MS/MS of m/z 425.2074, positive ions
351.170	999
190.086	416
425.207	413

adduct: [M+H]+
neutral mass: 424.1998
formula: C24H28N2O5
class: Carboxylic acids and derivatives / Amino acids, peptides, and analogues
smiles: C(CCc1ccccc1)(NC1CCc2ccccc2N(CC(=O)O)C1=O)C(=O)OCC
name: benazepril
instrument: Orbitrap ID-X
collision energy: NCE 20%
